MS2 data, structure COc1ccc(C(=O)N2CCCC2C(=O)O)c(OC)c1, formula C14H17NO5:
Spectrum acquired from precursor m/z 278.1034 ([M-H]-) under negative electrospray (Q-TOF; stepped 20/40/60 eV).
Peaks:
STRONG [above 30% of base peak]: 278.103 [C14H16NO5-]	187.064	159.032 [C9H5NO2-]. MEDIUM [5-30%]: 174.055 [C10H8NO2-]	234.113 [C13H16NO3-]	172.078 [C11H10NO-]	163.039 [C9H7O3-]	202.087 [C12H12NO2-].
Ion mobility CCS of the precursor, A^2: 169.8
